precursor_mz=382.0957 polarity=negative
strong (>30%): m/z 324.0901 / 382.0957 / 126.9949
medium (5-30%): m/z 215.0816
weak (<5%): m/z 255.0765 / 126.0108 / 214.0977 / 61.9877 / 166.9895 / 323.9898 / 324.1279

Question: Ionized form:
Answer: [M-H]-
Question: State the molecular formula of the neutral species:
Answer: C20H18ClN3O3
Question: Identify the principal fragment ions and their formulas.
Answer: 324.0901 C18H15ClN3O-; 255.0765 C14H11N2O3-; 214.0977 C12H12N3O-; 126.9949 C6H4ClO-
Question: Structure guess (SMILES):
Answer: CCOc1ccc(-c2cccc(NC(=O)COc3ccc(Cl)cc3)c2)nn1
Question: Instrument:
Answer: Orbitrap ID-X
Question: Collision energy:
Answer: NCE 20
